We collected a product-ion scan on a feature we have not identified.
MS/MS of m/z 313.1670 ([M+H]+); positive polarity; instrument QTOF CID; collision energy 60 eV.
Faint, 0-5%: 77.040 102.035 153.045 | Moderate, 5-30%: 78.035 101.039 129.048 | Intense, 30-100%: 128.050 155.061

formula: C17H20N4O2
smiles: N#Cc1c(CN2CCCC(O)(CC(N)=O)C2)cn2ccccc12
